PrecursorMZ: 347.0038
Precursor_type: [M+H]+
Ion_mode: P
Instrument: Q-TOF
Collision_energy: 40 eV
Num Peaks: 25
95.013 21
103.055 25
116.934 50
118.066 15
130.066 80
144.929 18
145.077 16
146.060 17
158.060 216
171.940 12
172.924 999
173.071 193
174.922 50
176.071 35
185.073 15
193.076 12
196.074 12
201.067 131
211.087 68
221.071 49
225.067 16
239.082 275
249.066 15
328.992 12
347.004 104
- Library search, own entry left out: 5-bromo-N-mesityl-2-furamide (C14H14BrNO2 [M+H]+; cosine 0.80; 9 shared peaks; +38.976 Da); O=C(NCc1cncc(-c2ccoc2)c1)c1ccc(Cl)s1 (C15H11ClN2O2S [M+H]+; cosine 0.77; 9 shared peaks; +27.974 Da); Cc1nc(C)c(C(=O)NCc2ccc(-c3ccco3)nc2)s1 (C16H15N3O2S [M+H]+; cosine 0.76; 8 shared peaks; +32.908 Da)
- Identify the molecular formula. C15H11BrN2O3
- What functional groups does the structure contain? amide, benzene ring, furan, aryl bromide
- What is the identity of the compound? 5-bromo-N-[2-methyl-5-(1,3-oxazol-2-yl)phenyl]furan-2-carboxamide
- Inferred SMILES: O=C(Nc1cc(-c2ncco2)ccc1C)c1ccc(Br)o1
